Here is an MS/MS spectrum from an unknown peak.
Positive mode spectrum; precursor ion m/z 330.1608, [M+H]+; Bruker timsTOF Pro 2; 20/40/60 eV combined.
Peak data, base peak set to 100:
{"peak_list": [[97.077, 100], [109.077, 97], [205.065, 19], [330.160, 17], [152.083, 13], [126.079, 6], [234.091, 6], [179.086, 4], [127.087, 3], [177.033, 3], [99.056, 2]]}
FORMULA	C13H23N5O3S
SMILES	Cc1c(CNC(=O)N2CCCN(S(C)(=O)=O)CC2)cnn1C
